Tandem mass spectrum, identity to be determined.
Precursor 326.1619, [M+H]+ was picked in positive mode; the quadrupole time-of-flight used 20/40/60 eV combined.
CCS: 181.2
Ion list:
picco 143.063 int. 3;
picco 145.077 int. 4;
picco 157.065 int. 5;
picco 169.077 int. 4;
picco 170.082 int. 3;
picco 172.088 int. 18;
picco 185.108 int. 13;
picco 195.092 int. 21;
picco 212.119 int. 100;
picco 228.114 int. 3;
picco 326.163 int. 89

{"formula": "C17H19N5O2", "smiles": "Cc1ccc2ncnc(N3CC(O)C(Oc4cnn(C)c4)C3)c2c1"}
